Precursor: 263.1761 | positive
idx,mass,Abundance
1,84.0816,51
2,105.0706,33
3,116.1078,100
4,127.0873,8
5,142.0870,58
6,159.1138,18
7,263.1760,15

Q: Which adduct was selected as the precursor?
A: [M+H]+
Q: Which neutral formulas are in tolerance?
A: C8H22N8S (0.0 ppm), C15H22N2O2 (+2.7 ppm), C14H27ClO2 (-4.3 ppm), C8H19FN8O (+8.5 ppm); 7 CHNOPSFCl formulas within 10 ppm
Q: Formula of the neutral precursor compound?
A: C15H22N2O2
Q: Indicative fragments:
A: 84.0816 = tetrahydropyridinium (piperidine type)
Q: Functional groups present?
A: methoxy; urea; benzene ring; piperidine
Q: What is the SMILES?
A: COC1CCN(C(=O)NC(C)c2ccccc2)CC1
Q: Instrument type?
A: Bruker timsTOF Pro 2
Q: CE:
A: 20 eV
Q: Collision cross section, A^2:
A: 163.2
